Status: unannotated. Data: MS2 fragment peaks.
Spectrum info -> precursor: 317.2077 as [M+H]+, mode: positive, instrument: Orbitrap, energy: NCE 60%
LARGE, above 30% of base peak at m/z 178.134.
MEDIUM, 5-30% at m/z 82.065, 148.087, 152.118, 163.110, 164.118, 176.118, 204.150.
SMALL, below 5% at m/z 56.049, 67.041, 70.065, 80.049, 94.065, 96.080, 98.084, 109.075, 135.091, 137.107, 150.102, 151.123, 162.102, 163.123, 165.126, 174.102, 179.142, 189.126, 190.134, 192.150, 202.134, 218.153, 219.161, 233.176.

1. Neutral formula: C16H24N6O
2. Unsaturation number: 8
3. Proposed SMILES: CCc1c(C)nc(C)nc1N1CCN(Cc2nnc(C)o2)CC1
4. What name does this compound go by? 5-ethyl-2,4-dimethyl-6-{4-[(5-methyl-1,3,4-oxadiazol-2-yl)methyl]piperazin-1-yl}pyrimidine
